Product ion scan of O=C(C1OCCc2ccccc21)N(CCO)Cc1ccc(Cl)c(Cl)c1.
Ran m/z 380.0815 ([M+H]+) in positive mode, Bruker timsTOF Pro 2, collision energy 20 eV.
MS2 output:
133.066:100 158.977:21 202.020:3 218.014:3 220.098:6 230.015:4 291.034:32 362.071:27 380.082:19
Ion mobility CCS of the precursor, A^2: 184.9
